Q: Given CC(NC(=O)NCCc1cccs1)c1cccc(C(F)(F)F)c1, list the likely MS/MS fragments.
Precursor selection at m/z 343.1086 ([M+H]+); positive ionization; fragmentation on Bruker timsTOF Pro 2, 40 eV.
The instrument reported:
strong (>30%): 111.0267 [C6H7S+]
medium (5-30%): 133.0452 [C9H6F+] 153.0517 173.0580 [C9H8F3+]
weak (<5%): 77.0384 [C6H5+] 99.0265 [C5H7S+] 113.0222
